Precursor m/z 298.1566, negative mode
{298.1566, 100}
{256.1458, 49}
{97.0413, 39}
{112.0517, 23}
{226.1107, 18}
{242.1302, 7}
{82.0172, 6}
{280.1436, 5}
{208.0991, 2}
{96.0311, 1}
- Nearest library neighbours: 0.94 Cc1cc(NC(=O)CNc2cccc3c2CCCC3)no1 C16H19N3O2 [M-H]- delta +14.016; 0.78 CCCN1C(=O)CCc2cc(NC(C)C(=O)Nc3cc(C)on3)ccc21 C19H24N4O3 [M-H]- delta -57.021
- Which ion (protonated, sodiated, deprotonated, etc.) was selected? [M-H]-
- Molecular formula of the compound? C17H21N3O2
- Write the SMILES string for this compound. Cc1cc(NC(=O)C(C)Nc2cccc3c2CCCC3)no1
- Which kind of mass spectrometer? Bruker timsTOF Pro 2
- Energy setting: stepped 20/40/60 eV
- CCS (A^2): 182.1
